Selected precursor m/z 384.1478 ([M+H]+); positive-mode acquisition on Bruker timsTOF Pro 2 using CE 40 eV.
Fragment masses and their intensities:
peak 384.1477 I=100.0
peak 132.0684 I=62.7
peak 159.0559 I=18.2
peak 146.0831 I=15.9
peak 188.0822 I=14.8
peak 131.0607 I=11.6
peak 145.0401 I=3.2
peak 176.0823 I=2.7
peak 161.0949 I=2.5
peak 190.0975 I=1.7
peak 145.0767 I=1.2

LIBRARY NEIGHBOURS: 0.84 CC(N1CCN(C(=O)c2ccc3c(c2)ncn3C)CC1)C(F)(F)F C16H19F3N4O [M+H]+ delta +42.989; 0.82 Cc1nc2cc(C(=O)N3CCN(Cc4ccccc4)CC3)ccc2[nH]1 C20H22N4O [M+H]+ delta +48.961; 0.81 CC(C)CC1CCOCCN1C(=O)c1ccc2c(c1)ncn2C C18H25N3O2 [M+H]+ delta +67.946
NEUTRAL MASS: 383.1401
FORMULA: C21H22ClN3O2
GROUPS: amide; benzene ring; imidazole; aryl chloride
SMILES: Cn1cnc2cccc(C(=O)NCC3(c4ccc(Cl)cc4)CCOCC3)c21
